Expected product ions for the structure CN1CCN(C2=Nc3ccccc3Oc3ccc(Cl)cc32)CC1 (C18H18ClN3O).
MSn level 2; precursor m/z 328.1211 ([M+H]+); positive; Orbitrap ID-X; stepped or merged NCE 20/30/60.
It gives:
strong (>30%): 193.0520 [C10H10ClN2+] 271.0631 [C15H12ClN2O+] 328.1213 [C18H19ClN3O+]
medium (5-30%): 84.0807 [C5H10N+] 228.0209 [C13H7ClNO+] 297.0790 [C17H14ClN2O+]
weak (<5%): 42.0339 [C2H4N+] 58.0651 [C3H8N+] 164.0494 [C12H6N+] 200.0259 [C12H7ClN+] 235.0864 [C15H11N2O+]
